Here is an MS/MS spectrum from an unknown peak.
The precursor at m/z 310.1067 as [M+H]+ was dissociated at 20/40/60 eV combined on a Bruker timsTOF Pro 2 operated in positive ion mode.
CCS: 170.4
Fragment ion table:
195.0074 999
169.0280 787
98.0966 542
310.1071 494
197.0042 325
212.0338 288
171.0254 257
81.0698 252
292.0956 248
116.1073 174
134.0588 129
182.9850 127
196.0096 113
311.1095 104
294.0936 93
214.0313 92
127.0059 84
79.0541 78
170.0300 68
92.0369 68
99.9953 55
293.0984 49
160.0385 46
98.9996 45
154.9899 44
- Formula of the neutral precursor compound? C13H16ClN5O2
- Compound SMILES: O=C(Nc1nc2ccc(Cl)cn2n1)NC1CCCCC1O
